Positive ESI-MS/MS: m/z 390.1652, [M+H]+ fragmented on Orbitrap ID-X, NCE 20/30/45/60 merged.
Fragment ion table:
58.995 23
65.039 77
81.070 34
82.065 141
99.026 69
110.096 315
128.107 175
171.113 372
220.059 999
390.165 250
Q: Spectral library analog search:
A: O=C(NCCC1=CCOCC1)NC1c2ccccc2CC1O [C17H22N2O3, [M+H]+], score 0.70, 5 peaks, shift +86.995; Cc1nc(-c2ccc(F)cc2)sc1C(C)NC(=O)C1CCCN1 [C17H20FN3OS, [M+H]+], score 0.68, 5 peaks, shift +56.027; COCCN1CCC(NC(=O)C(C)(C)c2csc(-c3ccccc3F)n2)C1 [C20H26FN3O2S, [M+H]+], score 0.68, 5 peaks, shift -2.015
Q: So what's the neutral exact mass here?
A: 389.1573
Q: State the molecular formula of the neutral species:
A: C20H24FN3O2S
Q: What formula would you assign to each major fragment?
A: 220.059 C12H11FNS+; 171.113 C8H15N2O2+; 128.107 C7H14NO+; 110.096 C7H12N+; 82.065 C5H8N+; 81.070 C6H9+; 65.039 C5H5+
Q: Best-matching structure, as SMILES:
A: CC(C)(NC(=O)OC1CN2CCC1CC2)c1csc(-c2ccc(F)cc2)n1
Q: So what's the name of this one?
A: Ibiglustat
